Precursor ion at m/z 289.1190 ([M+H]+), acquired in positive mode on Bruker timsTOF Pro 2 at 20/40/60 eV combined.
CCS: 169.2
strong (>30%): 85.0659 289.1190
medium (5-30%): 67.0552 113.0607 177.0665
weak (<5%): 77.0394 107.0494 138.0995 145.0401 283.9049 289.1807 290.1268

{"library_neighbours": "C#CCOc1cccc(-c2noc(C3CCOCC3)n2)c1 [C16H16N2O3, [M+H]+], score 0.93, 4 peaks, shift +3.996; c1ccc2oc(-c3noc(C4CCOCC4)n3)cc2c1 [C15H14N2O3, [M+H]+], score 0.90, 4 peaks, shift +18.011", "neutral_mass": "288.1110", "formula": "C15H16N2O4", "diagnostic_ions": "77.0394 = phenyl", "smiles": "COC(=O)c1ccc(-c2noc(C3CCOCC3)n2)cc1", "name": "methyl 4-[5-(oxan-4-yl)-1,2,4-oxadiazol-3-yl]benzoate"}
